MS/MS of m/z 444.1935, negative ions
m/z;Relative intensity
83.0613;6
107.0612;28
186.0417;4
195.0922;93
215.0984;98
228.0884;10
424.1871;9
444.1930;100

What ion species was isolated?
[M-H]-
Formula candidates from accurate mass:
C27H23N7 (-1.6 ppm), C24H24FN7O (-4.2 ppm), C21H27F4N3O3 (+4.3 ppm); 73 CHNOPSFCl formulas within 5 ppm
Top-ranked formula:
C24H24FN7O
State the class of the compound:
Imidazoles
Structure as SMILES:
Cc1cc(F)c(C(=O)Nc2cccc(-c3nncn3C(C)C)n2)cc1-n1cnc(C2CC2)c1
Annotated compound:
Selonsertib
Instrument:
Orbitrap ID-X
Which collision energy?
stepped or merged NCE 20/30/60
